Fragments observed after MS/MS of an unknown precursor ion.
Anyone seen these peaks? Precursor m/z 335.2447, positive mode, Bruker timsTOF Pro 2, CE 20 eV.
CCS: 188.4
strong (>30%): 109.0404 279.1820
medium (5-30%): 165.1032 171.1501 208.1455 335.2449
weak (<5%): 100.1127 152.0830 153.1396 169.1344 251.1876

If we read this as [M+H]+, the neutral should be 335.2447 - 1.0073 = 334.2374 Da.
Formula: C18H30N4O2, +1.6 ppm, RDBE 6 (one of 14 candidates at 10 ppm).
Diagnostic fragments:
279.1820 C14H23N4O2+, loss of butene (C4H8)
251.1876 C13H23N4O+, loss of C5H8O
208.1455 C11H18N3O+, loss of C7H13NO
171.1501 C9H19N2O+, loss of C9H12N2O
165.1032 C9H13N2O+, loss of C9H18N2O
109.0404 C5H5N2O+, loss of C13H26N2O
Fragment-to-structure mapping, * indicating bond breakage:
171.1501 *N1CCN(CC(C)C)C(=O)C1C
165.1032 *C(=O)c1cn(C(C)(C)C)nc1C
109.0404 *C(=O)c1cn(*)nc1C
All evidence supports C18H30N4O2 with the connectivity C1(C)C(=O)N(CC(C)C)CCN1C(=O)c1cn(C(C)(C)C)nc1C.
